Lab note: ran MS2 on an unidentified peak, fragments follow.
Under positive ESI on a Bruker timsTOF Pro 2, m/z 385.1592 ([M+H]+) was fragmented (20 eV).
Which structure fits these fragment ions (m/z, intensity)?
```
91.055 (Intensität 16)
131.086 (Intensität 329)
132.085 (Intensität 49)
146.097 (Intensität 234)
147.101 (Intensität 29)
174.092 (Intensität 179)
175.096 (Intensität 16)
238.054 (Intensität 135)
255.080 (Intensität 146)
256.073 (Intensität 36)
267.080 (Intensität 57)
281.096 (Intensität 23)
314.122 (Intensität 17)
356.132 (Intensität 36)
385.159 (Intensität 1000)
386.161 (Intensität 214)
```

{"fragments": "356.132 C20H22NO3S+, 238.054 C11H12NO3S+, 174.092 C11H12NO+, 146.097 C10H12N+, 131.086 C10H11+", "formula": "C21H24N2O3S", "smiles": "CC(=O)N1CCCc2ccc(S(=O)(=O)N3Cc4ccccc4CC3C)cc21"}
